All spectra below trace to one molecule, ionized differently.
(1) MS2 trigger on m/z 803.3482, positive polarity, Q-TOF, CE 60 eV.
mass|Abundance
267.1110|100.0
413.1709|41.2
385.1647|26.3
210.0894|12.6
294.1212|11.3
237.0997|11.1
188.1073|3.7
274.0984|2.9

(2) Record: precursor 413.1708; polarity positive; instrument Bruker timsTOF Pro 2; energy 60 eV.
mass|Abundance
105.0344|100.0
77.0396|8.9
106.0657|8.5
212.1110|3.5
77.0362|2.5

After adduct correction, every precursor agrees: 390.1795 from 803.3482 as [2M+Na]+; 390.1816 from 413.1708 as [M+Na]+.
{"formula": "C21H22N6O2", "fragments": "from the [2M+Na]+ precursor, 267.1110 C14H16N2NaO2+, 237.0997 C13H14N2NaO+, 210.0894 C12H13NNaO+, 188.1073 C12H14NO+", "smiles": "CC1(C(=O)NCc2nnnn2-c2ccccc2)CCCN1C(=O)c1ccccc1"}
